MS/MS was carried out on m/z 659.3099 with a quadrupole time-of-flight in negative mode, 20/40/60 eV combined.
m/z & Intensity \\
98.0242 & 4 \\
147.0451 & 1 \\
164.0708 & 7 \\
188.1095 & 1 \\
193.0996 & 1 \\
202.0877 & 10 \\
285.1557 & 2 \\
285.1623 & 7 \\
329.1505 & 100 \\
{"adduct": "[2M-H]-", "formula": "C18H22N2O4", "fragments": "329.1505 C18H21N2O4-, 285.1623 C17H21N2O2-, 202.0877 C12H12NO2-", "groups": "carboxylic acid; amide; lactam; benzene ring", "smiles": "c1cccc(CC(NC(=O)C2CC(=O)N(CC3CC3)C2)C(=O)O)c1"}
